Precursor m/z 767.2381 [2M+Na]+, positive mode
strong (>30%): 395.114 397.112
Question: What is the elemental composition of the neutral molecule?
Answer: C20H21ClN2O3
Question: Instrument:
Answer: Bruker timsTOF Pro 2
Question: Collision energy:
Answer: 40 eV
Question: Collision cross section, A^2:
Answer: 257.8
